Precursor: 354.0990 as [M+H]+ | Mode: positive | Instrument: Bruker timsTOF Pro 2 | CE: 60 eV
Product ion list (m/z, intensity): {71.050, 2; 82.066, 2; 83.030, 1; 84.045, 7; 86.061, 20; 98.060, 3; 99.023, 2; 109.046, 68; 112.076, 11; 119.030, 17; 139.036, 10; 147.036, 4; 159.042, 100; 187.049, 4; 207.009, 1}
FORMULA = C14H18F3NO4S
NAME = 2-{4-[4-methyl-3-(trifluoromethyl)benzenesulfonyl]morpholin-3-yl}ethan-1-ol
SMILES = c1cc(C)c(C(F)(F)F)cc1S(=O)(=O)N1CCOCC1CCO
